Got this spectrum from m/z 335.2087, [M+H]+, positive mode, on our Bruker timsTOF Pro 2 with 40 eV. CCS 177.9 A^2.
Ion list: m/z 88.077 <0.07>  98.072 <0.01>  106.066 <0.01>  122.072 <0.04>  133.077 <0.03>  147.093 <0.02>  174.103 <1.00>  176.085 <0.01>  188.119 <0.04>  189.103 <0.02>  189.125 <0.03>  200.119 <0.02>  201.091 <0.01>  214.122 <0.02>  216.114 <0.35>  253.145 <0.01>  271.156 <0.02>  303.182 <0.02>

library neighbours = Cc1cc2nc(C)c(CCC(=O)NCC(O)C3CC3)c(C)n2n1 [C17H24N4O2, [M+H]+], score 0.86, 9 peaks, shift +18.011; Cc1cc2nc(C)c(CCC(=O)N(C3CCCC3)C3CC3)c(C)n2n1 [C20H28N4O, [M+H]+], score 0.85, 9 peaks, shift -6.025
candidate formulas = C14H27FN4O4 (-0.6 ppm), C17H26N4O3 (+2.8 ppm), C16H30O7 (+6.8 ppm), C12H24F2N8O (-8.0 ppm); 19 CHNOPSFCl formulas within 10 ppm
formula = C17H26N4O3
precursor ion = C17H27N4O3+
groups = amide, methoxy, pyrazole, pyrimidine
smiles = COC(OC)C(C)NC(=O)CCc1c(C)nc2cc(C)nn2c1C
name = N-(1,1-dimethoxypropan-2-yl)-3-{2,5,7-trimethylpyrazolo[1,5-a]pyrimidin-6-yl}propanamide
